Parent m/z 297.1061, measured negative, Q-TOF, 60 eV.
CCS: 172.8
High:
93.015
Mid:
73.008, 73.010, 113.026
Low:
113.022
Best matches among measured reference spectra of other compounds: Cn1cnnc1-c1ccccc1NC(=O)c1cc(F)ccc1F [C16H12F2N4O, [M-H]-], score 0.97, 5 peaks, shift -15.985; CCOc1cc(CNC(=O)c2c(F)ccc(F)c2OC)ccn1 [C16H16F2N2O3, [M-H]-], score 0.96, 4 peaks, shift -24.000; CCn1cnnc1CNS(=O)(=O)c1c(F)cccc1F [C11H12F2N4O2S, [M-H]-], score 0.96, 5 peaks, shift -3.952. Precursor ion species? [M-H]-. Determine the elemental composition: C14H16F2N2O3. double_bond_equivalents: 7. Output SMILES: CC(C(=O)O)N1CCN(C(=O)c2c(F)cccc2F)CC1.
